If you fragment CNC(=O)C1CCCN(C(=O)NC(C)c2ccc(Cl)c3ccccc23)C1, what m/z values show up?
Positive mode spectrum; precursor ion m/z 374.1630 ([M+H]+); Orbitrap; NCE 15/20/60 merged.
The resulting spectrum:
strong (>30%): 154.0774 [C12H10+] 169.0971 [C8H13N2O2+] 186.1235 [C8H16N3O2+] 189.0464 [C12H10Cl+]
medium (5-30%): 84.0806 [C5H10N+] 112.0755 [C6H10NO+] 141.1021 [C7H13N2O+] 153.0697 [C12H9+]
weak (<5%): 58.0286 [C2H4NO+] 110.0599 [C6H8NO+] 152.0617 [C12H8+] 185.0264 374.1630 [C20H25ClN3O2+]
